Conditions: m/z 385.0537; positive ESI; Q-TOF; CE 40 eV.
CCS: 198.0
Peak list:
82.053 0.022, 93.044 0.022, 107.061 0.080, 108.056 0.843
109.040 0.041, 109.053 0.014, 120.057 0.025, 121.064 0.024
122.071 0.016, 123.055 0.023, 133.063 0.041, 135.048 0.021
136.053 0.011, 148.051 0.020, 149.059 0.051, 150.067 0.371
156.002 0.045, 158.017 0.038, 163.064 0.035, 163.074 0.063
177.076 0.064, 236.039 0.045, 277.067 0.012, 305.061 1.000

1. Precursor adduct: [M+H]+
2. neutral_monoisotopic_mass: 384.0459
3. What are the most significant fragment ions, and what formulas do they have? 305.061 C14H11ClFN4O+, 177.076 C8H9N4O+, 158.017 C7H6ClFN+, 150.067 C7H8N3O+, 108.056 C5H6N3+
4. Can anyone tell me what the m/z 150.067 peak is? C7H8N3O+
5. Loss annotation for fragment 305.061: CH4O2S
6. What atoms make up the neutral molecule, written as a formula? C15H14ClFN4O3S
7. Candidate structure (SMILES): Cn1cc(-c2cc(CN(c3ccc(Cl)cc3F)S(C)(=O)=O)on2)cn1
8. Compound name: N-(4-chloro-2-fluorophenyl)-N-{[3-(1-methyl-1H-pyrazol-4-yl)-1,2-oxazol-5-yl]methyl}methanesulfonamide
